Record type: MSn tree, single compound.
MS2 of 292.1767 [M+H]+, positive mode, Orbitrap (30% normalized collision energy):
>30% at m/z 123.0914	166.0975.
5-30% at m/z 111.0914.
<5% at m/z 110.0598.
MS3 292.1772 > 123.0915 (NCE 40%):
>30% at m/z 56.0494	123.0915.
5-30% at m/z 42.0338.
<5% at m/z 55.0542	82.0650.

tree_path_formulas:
C14H22N5O2+ -(C7H11N3O2)-> C7H11N2+
FORMULA	C14H21N5O2
SMILES	CCc1onc(C)c1NC(=O)NCc1c(C)nn(C)c1C
